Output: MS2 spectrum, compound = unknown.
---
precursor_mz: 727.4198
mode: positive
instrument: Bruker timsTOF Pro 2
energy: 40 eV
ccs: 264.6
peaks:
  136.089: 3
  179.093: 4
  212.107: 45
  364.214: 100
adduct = [2M+H]+
precursor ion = C42H51N10O2+
formula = C21H25N5O
rdbe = 12
groups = amide, benzene ring
smiles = Cc1cc(C(=O)NCCc2nnc3n2CCC3)c(C)n1Cc1ccccc1
